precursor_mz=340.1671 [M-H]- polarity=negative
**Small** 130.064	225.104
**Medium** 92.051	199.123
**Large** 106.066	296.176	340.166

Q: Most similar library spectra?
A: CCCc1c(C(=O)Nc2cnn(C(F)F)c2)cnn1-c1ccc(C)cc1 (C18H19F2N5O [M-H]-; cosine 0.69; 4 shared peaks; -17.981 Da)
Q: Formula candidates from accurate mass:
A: C12H29ClN5O2P (-1.1 ppm), C19H23N3O3 (+1.3 ppm), C14H32ClN3S2 (+5.2 ppm); 42 CHNOPSFCl formulas within 10 ppm
Q: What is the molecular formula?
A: C19H23N3O3
Q: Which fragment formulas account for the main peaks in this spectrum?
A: 296.176 C18H22N3O-; 199.123 C13H15N2-; 92.051 C6H6N-
Q: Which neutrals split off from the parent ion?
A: CO2 (carbon dioxide) to 296.176
Q: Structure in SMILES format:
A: Cc1ccc(-n2ncc(C(=O)N3CCC(C(=O)O)C3)c2C(C)C)cc1
Q: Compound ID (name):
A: 1-[1-(4-methylphenyl)-5-(propan-2-yl)-1H-pyrazole-4-carbonyl]pyrrolidine-3-carboxylic acid
Q: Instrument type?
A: Bruker timsTOF Pro 2
Q: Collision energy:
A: 20/40/60 eV combined
Q: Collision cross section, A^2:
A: 196.7
